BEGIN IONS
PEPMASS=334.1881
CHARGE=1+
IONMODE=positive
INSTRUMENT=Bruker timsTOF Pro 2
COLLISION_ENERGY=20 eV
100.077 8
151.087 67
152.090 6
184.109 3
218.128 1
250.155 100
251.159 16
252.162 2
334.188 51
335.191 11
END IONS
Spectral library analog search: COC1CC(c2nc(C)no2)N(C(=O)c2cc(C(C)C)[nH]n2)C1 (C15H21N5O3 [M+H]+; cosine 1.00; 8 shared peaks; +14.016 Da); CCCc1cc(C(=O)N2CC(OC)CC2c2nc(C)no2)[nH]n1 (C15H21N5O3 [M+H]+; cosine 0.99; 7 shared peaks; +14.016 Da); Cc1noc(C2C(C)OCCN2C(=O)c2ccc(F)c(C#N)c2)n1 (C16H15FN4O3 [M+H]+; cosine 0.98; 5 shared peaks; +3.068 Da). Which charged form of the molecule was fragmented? [M+H]+. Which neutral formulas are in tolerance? C16H23N5O3 (+2.2 ppm), C11H23F4N5O2 (+6.1 ppm), C15H27NO7 (+6.2 ppm); 23 CHNOPSFCl formulas within 10 ppm. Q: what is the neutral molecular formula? C16H23N5O3. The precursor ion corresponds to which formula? C16H24N5O3+. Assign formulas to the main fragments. 250.155 C13H20N3O2+; 151.087 C8H11N2O+; 100.077 C5H10NO+. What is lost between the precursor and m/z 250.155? C3H4N2O. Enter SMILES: COC1CC(c2nc(C)no2)N(C(=O)c2cc(CC(C)C)n[nH]2)C1. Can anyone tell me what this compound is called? 5-[(2R,4R)-4-methoxy-1-[3-(2-methylpropyl)-1H-pyrazole-5-carbonyl]pyrrolidin-2-yl]-3-methyl-1,2,4-oxadiazole.
